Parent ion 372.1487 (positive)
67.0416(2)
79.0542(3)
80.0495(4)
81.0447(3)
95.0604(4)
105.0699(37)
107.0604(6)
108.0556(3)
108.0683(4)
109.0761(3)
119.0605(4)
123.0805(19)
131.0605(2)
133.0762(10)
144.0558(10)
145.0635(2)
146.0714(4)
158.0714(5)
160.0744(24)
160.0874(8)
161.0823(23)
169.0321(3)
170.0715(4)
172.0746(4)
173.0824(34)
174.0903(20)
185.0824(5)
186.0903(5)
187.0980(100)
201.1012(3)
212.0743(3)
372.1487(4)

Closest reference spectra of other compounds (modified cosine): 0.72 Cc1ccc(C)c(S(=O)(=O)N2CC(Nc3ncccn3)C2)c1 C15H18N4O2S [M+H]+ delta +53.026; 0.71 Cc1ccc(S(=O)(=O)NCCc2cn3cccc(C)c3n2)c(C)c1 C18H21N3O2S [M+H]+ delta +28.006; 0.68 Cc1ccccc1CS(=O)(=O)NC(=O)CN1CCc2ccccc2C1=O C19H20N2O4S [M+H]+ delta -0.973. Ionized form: [M+H]+. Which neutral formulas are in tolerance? C18H21N5O2S (-0.5 ppm), C12H20F3N5O5 (-0.6 ppm), C18H27ClNO3P (-0.8 ppm), C15H28ClFNO4P (-3.8 ppm); 38 CHNOPSFCl formulas within 5 ppm. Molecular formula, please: C18H21N5O2S. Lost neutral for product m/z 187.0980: C8H11NO2S. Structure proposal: c1c(C)ccc(C)c1S(=O)(=O)NCCNc1ccc(-n2cccc2)nn1. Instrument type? Orbitrap ID-X. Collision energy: NCE 45.
